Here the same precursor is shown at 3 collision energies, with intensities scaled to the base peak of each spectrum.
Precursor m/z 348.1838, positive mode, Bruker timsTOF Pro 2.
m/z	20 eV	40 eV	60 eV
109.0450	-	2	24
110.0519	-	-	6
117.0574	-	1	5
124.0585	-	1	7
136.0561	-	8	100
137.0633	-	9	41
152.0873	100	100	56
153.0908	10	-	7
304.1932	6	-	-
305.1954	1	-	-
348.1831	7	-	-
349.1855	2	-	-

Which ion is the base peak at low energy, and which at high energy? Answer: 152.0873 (C9H11FN+) and 136.0561 (C8H7FN+), respectively.
Question: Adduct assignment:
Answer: [M+H]+
Question: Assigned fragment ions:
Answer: 152.0873 C9H11FN+; 136.0561 C8H7FN+; 109.0450 C7H6F+
Question: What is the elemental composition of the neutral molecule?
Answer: C17H22FN5O2
Question: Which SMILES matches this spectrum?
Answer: CN(C)c1ccc(F)cc1CN1CCCC(n2cc(C(=O)O)nn2)C1
Question: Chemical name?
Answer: 1-(1-{[2-(dimethylamino)-5-fluorophenyl]methyl}piperidin-3-yl)-1H-1,2,3-triazole-4-carboxylic acid
